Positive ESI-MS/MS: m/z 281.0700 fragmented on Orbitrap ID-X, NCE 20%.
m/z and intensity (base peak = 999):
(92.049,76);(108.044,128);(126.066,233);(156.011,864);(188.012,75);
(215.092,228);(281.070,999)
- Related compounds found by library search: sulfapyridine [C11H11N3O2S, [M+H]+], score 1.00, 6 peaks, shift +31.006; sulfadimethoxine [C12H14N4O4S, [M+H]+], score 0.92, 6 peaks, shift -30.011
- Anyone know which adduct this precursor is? [M+H]+
- Neutral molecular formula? C11H12N4O3S
- Annotate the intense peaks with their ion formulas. 188.012 C5H6N3O3S+, 156.011 C6H6NO2S+, 126.066 C5H8N3O+, 92.049 C6H6N+
- What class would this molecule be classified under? Benzenesulfonamides
- Structure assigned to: sulfamonomethoxine
- Output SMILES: COc1cc(NS(=O)(=O)c2ccc(N)cc2)ncn1
